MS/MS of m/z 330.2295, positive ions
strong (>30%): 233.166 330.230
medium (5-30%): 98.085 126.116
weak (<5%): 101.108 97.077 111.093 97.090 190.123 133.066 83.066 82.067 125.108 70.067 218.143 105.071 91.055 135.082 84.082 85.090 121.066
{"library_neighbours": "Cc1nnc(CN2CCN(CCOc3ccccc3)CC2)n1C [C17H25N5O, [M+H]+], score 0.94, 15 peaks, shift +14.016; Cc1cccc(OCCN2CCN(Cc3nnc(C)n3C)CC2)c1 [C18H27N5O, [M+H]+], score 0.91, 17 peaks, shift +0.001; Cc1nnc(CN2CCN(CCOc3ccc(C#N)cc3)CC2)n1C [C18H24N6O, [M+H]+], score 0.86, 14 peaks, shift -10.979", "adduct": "[M+H]+", "candidate_formulas": "C15H28FN5O2 (-1.5 ppm), C18H27N5O (+2.0 ppm), C18H35NS2 (+3.4 ppm); 10 CHNOPSFCl formulas within 10 ppm", "formula": "C18H27N5O", "fragments": "233.166 C14H21N2O+, 126.116 C7H14N2+, 98.085 C5H10N2+", "smiles": "Cc1ccccc1OCCN1CCN(Cc2nnc(C)n2C)CC1", "instrument": "Bruker timsTOF Pro 2", "collision_energy": "stepped 20/40/60 eV", "ccs": "180.1"}
